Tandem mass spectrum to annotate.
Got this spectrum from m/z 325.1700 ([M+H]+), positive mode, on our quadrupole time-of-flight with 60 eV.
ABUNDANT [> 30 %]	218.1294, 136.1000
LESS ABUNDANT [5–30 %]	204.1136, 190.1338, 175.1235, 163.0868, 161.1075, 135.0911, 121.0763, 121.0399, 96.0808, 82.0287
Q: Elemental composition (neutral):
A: C15H24N4O2S
Q: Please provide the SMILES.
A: CNC(=O)C(CCSC)NC(=O)c1cnc2n1CCC(C)C2
Q: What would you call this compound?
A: (2S)-N-methyl-2-({7-methyl-5H,6H,7H,8H-imidazo[1,2-a]pyridin-3-yl}formamido)-4-(methylsulfanyl)butanamide
